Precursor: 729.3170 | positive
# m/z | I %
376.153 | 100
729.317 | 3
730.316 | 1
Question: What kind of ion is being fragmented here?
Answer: [2M+Na]+
Question: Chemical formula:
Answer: C21H23NO4
Question: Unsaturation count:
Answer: 11
Question: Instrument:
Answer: Bruker timsTOF Pro 2
Question: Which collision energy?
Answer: 20/40/60 eV combined
Question: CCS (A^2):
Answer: 261.9
